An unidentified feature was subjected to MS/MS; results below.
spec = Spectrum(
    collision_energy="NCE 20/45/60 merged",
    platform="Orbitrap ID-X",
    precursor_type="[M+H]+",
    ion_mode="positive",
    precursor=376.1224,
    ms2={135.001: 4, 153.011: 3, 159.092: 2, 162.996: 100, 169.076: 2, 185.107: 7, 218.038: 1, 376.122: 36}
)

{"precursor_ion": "C20H18N5OS+", "formula": "C20H17N5OS", "groups": "amide, benzene ring, imidazole", "smiles": "C1C(n2c(C3CC3)nc3ccccc32)CN1C(=O)c1ccc2nsnc2c1"}
